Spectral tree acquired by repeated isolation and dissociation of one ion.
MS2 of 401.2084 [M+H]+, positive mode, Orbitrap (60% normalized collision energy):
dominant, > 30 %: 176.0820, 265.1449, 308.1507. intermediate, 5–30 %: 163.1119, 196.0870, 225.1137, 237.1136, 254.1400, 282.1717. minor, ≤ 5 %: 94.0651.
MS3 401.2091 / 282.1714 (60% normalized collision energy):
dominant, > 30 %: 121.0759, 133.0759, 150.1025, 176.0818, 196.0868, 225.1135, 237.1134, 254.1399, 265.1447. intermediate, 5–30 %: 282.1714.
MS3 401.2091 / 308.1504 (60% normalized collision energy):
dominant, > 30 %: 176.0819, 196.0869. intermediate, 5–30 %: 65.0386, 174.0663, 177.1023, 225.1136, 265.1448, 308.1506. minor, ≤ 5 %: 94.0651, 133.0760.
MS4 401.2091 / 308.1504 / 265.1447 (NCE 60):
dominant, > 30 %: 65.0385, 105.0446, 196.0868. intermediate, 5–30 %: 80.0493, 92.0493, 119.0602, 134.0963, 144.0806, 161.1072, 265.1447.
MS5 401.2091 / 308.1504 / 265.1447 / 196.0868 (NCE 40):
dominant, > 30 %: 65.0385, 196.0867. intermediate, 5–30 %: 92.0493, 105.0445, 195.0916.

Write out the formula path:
C23H25N6O+, minus C7H5NO gives C16H20N5+
C23H25N6O+, minus C6H7N gives C17H18N5O+, minus CHNO gives C16H17N4+, minus C4H7N gives C12H10N3+
Suggest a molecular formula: C23H24N6O. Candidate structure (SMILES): c1(-c2nc3c(c(NC4CCN(C(=O)Nc5ccccc5)C4)n2)CCC3)cccnc1.
